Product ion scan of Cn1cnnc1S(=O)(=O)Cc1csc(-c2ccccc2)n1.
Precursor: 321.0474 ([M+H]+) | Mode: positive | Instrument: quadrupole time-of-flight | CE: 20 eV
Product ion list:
- 30-100%: 174.038 [C10H8NS+] 257.086
- 5-30%: 224.107 321.048 [C13H13N4O2S2+]
- 0-5%: 154.044 216.060
Ion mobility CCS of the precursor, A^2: 165.5
